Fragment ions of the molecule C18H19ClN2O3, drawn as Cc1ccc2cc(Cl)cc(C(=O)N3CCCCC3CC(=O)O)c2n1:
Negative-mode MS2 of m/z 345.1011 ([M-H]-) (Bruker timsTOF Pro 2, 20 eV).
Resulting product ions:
301.1141 | 100
176.0286 | 75
345.0985 | 27
